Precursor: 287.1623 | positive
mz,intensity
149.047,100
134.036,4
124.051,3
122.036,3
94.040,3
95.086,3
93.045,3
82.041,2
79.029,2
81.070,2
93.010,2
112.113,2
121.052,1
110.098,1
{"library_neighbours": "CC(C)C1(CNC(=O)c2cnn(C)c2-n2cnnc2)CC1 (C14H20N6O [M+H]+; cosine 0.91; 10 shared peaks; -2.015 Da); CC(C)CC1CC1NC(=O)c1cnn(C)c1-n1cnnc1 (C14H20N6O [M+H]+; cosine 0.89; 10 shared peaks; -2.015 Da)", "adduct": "[M+H]+", "candidate_formulas": "C16H21F3O (+2.0 ppm), C14H18N6O (+2.8 ppm), C12H23N4O2P (-2.9 ppm), C10H23FN2O6 (+3.5 ppm), C9H18F4N6 (+7.4 ppm); 20 CHNOPSFCl formulas within 10 ppm", "formula": "C14H18N6O", "smiles": "Cn1ncc(C(=O)N2CC3CCCC3C2)c1-n1cnnc1", "instrument": "Bruker timsTOF Pro 2", "collision_energy": "60 eV", "ccs": "171.2"}
